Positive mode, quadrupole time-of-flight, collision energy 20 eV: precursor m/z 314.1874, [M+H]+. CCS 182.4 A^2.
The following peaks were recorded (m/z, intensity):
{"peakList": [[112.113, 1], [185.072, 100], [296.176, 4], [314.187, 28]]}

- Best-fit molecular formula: C18H23N3O2
- Give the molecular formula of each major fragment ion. 296.176 C18H22N3O+, 185.072 C11H9N2O+
- Losses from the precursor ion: H2O (water) to 296.176
- Rings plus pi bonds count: 9
- Which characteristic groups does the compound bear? amide, benzene ring, pyrazole
- Elucidated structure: C1CC(C)(C)OC1CNC(=O)c1cn(-c2ccccc2)nc1C
